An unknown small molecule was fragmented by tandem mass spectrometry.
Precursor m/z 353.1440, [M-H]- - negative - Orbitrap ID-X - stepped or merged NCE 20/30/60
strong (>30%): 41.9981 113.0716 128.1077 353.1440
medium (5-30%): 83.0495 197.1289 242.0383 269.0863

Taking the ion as [M-H]-, the neutral mass is 353.1440 + 1.0073 = 354.1513 Da.
32 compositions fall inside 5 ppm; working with C18H24ClFN2O2 (+0.7 ppm; RDBE 7).
Working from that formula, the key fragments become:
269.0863 C13H15ClFN2O-, loss of C5H8O
197.1289 C10H17N2O2-, loss of C8H6ClF
128.1077 C7H14NO-, loss of C11H9ClFNO
113.0716 C5H9N2O-, loss of C13H14ClFO
41.9981 CNO-, loss of C17H23ClFNO; cyanate
Putative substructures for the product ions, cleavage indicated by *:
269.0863 *CN(C)C(=O)NC1CC(c2ccc(F)c(Cl)c2)C1
128.1077 *N(C)CC1(O)CCCC1
In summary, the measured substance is C1(c2ccc(F)c(Cl)c2)CC(NC(=O)N(C)CC2(O)CCCC2)C1, of composition C18H24ClFN2O2.
